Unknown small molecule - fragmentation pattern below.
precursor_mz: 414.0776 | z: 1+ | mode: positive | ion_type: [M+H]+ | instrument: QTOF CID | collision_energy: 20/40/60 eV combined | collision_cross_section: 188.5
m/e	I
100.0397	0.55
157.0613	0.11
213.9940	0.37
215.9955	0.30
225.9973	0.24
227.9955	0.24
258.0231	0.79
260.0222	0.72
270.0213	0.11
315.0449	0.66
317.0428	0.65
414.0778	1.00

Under [M+H]+, neutral M equals 414.0776 - 1.0073 = 413.0703 Da.
Allowing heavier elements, C15H20BrN5O4 fits at +1.1 ppm (RDBE 8).
Main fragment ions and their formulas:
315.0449 C11H16BrN4O2+, loss of C4H5NO2
258.0231 C9H13BrN3O+, loss of C6H8N2O3
225.9973 C8H9BrN3+, loss of C7H12N2O4
157.0613 C6H9N2O3+, loss of C9H12BrN3O
100.0397 C4H6NO2+, loss of C11H15BrN4O2
Proposed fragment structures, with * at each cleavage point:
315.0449 *NCC(=O)Nc1cnc(N2CCOCC2)c(Br)c1
258.0231 *Nc1cnc(N2CCOCC2)c(Br)c1
157.0613 *C(=O)CNC(=O)CNC(C)=O
100.0397 *C(=O)CNC(C)=O
Solution: N-({[5-bromo-6-(morpholin-4-yl)pyridin-3-yl]carbamoyl}methyl)-2-acetamidoacetamide (C15H20BrN5O4), SMILES CC(=O)NCC(=O)NCC(=O)Nc1cnc(N2CCOCC2)c(Br)c1.
